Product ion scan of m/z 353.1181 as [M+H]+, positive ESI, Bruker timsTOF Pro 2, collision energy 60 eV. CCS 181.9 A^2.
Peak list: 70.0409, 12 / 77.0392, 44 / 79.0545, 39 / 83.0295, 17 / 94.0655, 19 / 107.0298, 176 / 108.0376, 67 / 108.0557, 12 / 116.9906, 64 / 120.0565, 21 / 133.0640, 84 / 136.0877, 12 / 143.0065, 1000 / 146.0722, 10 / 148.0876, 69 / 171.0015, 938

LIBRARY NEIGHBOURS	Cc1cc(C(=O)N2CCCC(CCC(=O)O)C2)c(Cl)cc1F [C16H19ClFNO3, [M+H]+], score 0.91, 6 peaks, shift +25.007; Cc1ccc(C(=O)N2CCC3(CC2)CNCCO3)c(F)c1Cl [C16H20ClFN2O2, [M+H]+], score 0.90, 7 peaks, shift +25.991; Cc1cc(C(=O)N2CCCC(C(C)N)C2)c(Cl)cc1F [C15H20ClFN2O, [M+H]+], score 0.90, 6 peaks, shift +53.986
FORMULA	C16H18ClFN4O2
FRAGMENTS	171.0015 C8H5ClFO+; 143.0065 C7H5ClF+; 108.0376 C7H5F+; 107.0298 C7H4F+; 79.0545 C6H7+
SMILES	Cc1cc(C(=O)NCC2CC(c3nnc[nH]3)CC2O)c(Cl)cc1F
